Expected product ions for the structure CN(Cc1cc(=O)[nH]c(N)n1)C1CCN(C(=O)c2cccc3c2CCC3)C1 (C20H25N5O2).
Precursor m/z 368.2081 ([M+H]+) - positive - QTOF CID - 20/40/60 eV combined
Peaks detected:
91.054:7 96.045:4 115.055:25 117.071:49 145.065:89 155.092:3 179.091:4 214.124:15 368.208:100
CCS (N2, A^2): 186.3
